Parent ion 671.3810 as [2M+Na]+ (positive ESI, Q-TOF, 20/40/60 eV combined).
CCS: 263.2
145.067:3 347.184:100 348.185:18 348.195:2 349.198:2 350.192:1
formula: C19H24N4O
precursor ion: C38H48N8NaO2+
smiles: CN1CCN(C(=O)c2ccc3c(c2)CCC3)CC1c1nccn1C
name: 4-(2,3-dihydro-1H-indene-5-carbonyl)-1-methyl-2-(1-methyl-1H-imidazol-2-yl)piperazine
